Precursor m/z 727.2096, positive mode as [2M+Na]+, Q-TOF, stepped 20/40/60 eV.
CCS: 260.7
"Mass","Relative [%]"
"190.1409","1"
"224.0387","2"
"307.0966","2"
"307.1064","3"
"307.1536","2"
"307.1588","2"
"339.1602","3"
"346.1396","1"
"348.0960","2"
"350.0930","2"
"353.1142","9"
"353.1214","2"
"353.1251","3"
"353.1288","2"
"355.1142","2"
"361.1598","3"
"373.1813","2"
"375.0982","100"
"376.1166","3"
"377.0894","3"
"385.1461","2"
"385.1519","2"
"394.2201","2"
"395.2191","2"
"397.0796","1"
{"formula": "C16H20N2O5S", "smiles": "CC1CCC(C(=O)O)N1S(=O)(=O)c1ccc(N2CCCC2=O)cc1"}
